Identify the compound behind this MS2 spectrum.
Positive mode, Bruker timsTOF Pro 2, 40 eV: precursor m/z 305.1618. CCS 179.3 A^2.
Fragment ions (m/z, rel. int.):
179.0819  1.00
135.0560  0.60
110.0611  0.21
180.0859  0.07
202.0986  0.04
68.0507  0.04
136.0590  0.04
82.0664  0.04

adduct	[M+H]+
neutral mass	304.1535
precursor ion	C15H21N4O3+
fragments	179.0819 C9H11N2O2+, 135.0560 C7H7N2O+, 110.0611 C6H8NO+, 82.0664 C5H8N+, 68.0507 C4H6N+
formula	C15H20N4O3
rdbe	8
groups	amide; pyrazole
smiles	CC1Cc2c(C(=O)NCc3c(C)noc3C)n[nH]c2C(C)O1
